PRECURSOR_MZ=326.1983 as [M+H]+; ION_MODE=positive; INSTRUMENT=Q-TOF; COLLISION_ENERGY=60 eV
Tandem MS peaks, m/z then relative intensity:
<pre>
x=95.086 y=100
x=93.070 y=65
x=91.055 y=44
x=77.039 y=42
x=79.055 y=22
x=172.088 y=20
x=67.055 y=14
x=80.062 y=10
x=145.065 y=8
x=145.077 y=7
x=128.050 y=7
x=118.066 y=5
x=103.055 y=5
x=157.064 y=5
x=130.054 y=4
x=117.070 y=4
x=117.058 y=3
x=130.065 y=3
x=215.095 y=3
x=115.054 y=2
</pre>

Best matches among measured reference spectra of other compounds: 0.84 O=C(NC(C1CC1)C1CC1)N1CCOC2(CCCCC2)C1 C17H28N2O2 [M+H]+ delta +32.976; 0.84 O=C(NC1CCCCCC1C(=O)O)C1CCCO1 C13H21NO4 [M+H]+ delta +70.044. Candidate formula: C18H23N5O. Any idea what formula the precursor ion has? C18H24N5O+. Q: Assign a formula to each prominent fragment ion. 95.086 C7H11+, 93.070 C7H9+, 91.055 C7H7+. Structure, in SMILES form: CC(NC(=O)NC(C1CC1)C1CC1)c1cccc(-n2cncn2)c1.
